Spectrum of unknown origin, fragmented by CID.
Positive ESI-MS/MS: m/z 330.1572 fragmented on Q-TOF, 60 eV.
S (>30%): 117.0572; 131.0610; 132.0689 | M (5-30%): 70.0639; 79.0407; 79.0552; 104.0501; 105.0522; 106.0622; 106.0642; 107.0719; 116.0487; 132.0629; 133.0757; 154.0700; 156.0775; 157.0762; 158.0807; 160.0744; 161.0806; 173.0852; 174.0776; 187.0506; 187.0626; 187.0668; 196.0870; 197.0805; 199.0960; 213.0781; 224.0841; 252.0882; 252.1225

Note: [M+H]+ assumed; M = 330.1572 - 1.0073 = 329.1499 Da.
My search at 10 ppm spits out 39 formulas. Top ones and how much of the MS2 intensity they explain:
C14H24N3O4P -1.6 ppm, 89%
C16H19N5O3 +3.4 ppm, 92%
C14H21F2N5S +4.1 ppm, 84%
Most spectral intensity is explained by C16H19N5O3; it sits at +3.4 ppm with RDBE 10.
How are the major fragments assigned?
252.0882 C13H10N5O+, loss of C3H10O2
224.0841 C13H10N3O+, loss of C3H10N2O2
213.0781 C11H9N4O+, loss of C5H11NO2
187.0626 C9H7N4O+, loss of C7H13NO2
173.0852 C9H9N4+, loss of C7H11NO3
158.0807 C7H12NO3+, loss of C9H8N4
79.0552 C6H7+, loss of C10H13N5O3
70.0639 C4H8N+, loss of C12H12N4O3
What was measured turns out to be COC(=O)N1CCCC(C(=O)Nc2cc(-c3ccncc3)n[nH]2)C1, i.e. C16H19N5O3.
